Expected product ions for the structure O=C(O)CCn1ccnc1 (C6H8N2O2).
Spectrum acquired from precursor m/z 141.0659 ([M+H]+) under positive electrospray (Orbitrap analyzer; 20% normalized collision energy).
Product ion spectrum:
69.044 | 23 C3H5N2+
73.028 | 5 C3H5O2+
141.066 | 100 C6H9N2O2+
